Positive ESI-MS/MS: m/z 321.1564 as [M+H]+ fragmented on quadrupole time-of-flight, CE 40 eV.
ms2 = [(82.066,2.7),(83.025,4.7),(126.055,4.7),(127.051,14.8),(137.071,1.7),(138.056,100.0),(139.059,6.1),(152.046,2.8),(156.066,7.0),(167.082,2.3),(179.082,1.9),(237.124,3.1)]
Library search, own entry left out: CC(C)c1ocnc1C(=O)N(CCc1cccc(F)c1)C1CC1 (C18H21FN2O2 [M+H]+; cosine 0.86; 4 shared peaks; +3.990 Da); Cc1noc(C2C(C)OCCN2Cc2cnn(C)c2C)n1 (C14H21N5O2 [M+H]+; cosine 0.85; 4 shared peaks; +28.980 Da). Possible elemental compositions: C15H20N4O4 (+2.1 ppm), C10H21ClN8O2 (+4.8 ppm), C14H23F2N2O2P (+8.1 ppm), C10H18F2N8O2 (-9.2 ppm); 31 CHNOPSFCl formulas within 10 ppm. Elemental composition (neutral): C15H20N4O4. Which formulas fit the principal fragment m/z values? 138.056 C7H8NO2+; 127.051 C5H7N2O2+; 126.055 C6H8NO2+. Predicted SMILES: CCCc1cc(C(=O)N2CC(C)OC(c3nc(C)no3)C2)no1.
